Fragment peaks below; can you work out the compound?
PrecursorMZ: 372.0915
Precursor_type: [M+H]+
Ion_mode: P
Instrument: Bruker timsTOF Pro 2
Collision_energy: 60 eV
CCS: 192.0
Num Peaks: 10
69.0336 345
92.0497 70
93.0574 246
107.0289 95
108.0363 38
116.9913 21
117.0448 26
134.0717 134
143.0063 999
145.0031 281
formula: C19H15ClFN3O2
smiles: O=C(Cc1c(F)cccc1Cl)Nc1cccc(-c2noc(C3CC3)n2)c1
